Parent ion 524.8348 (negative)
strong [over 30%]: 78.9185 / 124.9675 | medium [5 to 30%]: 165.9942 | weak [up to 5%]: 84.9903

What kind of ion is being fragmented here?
[M-H]-
Assigned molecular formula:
C13H6Br2F6N2O2S
Give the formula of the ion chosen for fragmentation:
C13H5Br2F6N2O2S-
Characteristic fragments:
78.9185 = bromide
Annotation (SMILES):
Cc1nc(C(F)(F)F)c(C(=O)Nc2c(Br)cc(OC(F)(F)F)cc2Br)s1
Structure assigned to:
Thifluzamide
MS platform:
Orbitrap ID-X
Which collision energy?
60% (normalized)
